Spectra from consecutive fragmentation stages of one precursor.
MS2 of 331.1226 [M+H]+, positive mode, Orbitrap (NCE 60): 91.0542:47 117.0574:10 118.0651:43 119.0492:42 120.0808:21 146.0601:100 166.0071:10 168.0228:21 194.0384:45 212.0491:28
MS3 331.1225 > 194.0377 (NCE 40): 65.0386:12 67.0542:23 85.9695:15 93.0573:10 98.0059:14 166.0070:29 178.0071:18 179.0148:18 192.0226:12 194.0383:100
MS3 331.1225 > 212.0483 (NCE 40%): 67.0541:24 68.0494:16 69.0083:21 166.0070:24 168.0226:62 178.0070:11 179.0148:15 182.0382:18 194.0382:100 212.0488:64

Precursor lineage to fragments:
C16H19N4O2S+ -(C8H11NO)-> C8H8N3OS+
C16H19N4O2S+ -(C8H9N)-> C8H10N3O2S+
formula: C16H18N4O2S
smiles: c1(C2CCOCC2)nnc(NC(=O)N2Cc3ccccc3C2)s1
